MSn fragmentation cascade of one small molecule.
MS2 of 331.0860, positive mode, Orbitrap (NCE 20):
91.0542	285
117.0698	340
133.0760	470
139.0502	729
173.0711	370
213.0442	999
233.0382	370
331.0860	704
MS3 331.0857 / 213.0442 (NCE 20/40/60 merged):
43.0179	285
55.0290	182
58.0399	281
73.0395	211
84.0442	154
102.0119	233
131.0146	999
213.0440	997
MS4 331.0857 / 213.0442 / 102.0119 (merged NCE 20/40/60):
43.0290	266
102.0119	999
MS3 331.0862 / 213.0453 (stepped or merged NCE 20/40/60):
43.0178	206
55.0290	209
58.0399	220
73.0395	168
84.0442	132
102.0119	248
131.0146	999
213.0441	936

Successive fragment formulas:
C15H15N4O3S+, minus C8H6O gives C7H9N4O2S+
Which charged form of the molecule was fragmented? [M+H]+. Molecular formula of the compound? C15H14N4O3S. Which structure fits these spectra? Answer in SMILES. c1(SCC(=O)Nc2cc(C)on2)nnc(Cc2ccccc2)o1.
